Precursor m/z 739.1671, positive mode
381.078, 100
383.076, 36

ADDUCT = [2M+Na]+
FORMULA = C19H16ClFN2O2
RDBE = 12
INSTRUMENT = Bruker timsTOF Pro 2
COLLISION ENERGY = 20/40/60 eV combined
CCS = 265.1
